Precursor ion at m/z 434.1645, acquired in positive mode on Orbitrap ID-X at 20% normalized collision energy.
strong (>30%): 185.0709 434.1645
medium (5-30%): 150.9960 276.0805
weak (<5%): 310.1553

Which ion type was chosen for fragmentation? [M+H]+
Formula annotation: C23H23N5O2S
Inferred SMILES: C(=O)(c1cc(-c2ccccc2)nn1C)N1CCCC(Cc2nc(-c3ccsc3)no2)C1
